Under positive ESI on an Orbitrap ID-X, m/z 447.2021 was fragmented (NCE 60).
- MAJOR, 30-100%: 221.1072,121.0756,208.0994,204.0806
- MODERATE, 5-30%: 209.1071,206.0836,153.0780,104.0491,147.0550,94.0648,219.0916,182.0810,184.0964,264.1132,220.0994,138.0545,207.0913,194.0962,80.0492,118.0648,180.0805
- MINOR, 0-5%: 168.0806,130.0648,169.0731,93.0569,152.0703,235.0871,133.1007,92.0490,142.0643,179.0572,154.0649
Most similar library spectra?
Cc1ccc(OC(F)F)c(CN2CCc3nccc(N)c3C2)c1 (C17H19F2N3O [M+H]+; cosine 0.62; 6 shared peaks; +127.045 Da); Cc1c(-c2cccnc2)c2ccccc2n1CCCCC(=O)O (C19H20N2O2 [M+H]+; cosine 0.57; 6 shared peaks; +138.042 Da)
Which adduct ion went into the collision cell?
[M+H]+
Formula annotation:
C25H26N4O4
Detected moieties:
methoxy, urea, benzene ring, pyridine, indole
Write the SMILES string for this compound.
COc1cc(NC(=O)NCC(c2cccnc2)c2c[nH]c3ccccc23)cc(OC)c1OC
Molecule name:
1-[2-(1H-INDOL-3-YL)-2-(PYRIDIN-3-YL)ETHYL]-3-(3,4,5-TRIMETHOXYPHENYL)UREA
